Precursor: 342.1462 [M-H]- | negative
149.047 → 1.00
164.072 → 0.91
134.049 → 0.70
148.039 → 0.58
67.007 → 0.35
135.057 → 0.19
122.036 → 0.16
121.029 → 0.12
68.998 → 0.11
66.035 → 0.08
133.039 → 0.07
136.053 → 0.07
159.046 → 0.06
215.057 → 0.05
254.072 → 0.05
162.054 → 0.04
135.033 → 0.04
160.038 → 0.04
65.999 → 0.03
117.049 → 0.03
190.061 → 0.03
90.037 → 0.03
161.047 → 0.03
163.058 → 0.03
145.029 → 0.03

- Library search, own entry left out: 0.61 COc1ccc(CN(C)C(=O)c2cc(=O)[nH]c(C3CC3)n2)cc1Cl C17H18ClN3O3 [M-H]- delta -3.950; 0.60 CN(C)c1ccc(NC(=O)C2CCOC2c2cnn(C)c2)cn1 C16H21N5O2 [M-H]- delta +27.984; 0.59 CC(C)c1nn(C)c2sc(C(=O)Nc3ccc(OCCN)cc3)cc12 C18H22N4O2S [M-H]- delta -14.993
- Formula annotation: C18H21N3O4
- Can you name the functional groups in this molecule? amide; methoxy; benzene ring; pyrimidine
- SMILES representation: COc1cc(CN(C)C(=O)c2cc(=O)[nH]c(C3CC3)n2)cc(OC)c1
- Compound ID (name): 2-cyclopropyl-N-[(3,5-dimethoxyphenyl)methyl]-N-methyl-6-oxo-1,6-dihydropyrimidine-4-carboxamide
- Instrument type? Bruker timsTOF Pro 2
- Collision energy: 60 eV
- CCS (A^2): 187.7
